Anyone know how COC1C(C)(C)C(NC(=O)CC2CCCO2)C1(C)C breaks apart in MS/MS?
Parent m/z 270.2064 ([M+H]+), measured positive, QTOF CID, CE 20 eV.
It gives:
strong (>30%): 109.102 126.129 141.128 270.207
medium (5-30%): 130.087 158.155 238.181
weak (<5%): 67.055 71.050 81.071 113.061
Collision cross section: 168.4
